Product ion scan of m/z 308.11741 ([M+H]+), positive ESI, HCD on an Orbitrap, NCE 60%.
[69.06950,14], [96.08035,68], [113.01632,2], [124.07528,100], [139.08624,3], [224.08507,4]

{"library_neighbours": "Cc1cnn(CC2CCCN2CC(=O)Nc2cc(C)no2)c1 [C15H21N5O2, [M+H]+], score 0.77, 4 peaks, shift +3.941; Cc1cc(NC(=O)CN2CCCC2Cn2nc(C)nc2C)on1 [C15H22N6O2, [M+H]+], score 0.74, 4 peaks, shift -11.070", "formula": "C13H17N5O2S", "fragments": "224.08507 C10H14N3OS+, 139.08624 C7H11N2O+, 124.07528 C7H10NO+, 96.08035 C6H10N+, 69.06950 C5H9+", "rdbe": "8", "smiles": "Cc1noc(C2CCCCN2CC(=O)Nc2nccs2)n1"}
